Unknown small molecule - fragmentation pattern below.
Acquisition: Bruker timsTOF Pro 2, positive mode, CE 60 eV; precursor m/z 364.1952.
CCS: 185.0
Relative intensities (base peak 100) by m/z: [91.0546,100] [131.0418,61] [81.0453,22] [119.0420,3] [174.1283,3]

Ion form [M+H]+; neutral M computed as 364.1952 - 1.0073 = 363.1879.
Taking C18H23F2N5O from the 38 candidates at 10 ppm (+2.4 ppm error, RDBE 9).
Peak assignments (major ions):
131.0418 C5H5F2N2+, loss of C13H19N3O
91.0546 C7H7+, loss of C11H17F2N5O; benzyl/tropylium
81.0453 C4H5N2+, loss of C14H19F2N3O
Cleaved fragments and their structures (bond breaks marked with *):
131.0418 *Cc1nccn1C(F)F
91.0546 *Cc1ccccc1
81.0453 *Cc1nccn1*
This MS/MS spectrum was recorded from O=C(NCc1nccn1C(F)F)NC1CCCN(Cc2ccccc2)C1, which has the formula C18H23F2N5O.
